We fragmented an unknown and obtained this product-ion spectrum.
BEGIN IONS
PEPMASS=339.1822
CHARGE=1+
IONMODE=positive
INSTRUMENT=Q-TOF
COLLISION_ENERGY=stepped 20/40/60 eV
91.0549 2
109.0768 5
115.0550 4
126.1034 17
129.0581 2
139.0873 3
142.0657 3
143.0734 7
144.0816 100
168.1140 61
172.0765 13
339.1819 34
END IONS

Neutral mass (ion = [M+H]+): 339.1822 - 1.0073 = 338.1749 Da.
My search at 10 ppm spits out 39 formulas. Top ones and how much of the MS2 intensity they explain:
C16H23FN4O3 -1.5 ppm, 100%
C19H22N4O2 +1.9 ppm, 100%
C12H19FN10O +6.5 ppm, 100%
C16H26N4O2S -8.1 ppm, 100%
Parsimony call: C19H22N4O2 (+1.9 ppm, RDBE 11) beats C16H23FN4O3, which covers the fragments equally but needs more heteroatom kinds.
Annotated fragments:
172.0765 C11H10NO+, loss of C8H13N3O
168.1140 C8H14N3O+, loss of C11H9NO
144.0816 C10H10N+, loss of C9H13N3O2
143.0734 C10H9N+, loss of C9H14N3O2
126.1034 C6H12N3+, loss of C13H11NO2
Parts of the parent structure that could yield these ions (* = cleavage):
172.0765 *C(=O)Cc1c[nH]c2cc(C)ccc12
168.1140 *N1CCCC(c2noc(C)n2)C1
144.0816 *Cc1c[nH]c2cc(C)ccc12
143.0734 *Cc1c[nH]c2cc(C)ccc12
Identified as 1-[3-(5-methyl-1,2,4-oxadiazol-3-yl)piperidin-1-yl]-2-(6-methyl-1H-indol-3-yl)ethan-1-one (C19H22N4O2); SMILES: Cc1ccc2c(CC(=O)N3CCCC(c4noc(C)n4)C3)c[nH]c2c1
